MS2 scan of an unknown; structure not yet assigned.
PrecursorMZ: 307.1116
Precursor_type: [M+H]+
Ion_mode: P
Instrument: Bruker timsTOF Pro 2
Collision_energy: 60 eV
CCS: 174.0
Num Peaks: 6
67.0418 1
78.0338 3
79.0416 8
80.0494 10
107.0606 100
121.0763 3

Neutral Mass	306.1038
Precursor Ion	C15H19N2O3S+
Formula	C15H18N2O3S
Smiles	CCOc1ccc(S(=O)(=O)N(CC)c2cccnc2)cc1
